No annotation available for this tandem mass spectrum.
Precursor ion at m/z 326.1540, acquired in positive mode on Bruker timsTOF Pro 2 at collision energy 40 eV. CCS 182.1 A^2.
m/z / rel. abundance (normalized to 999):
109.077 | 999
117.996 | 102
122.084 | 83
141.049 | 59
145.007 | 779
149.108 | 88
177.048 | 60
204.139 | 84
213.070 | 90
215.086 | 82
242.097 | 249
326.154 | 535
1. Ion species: [M+H]+
2. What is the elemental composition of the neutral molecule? C15H23N3O3S
3. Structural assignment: Cn1cc(S(=O)(=O)N2CC3(CCOC3)C2)c(C2CCCC2)n1
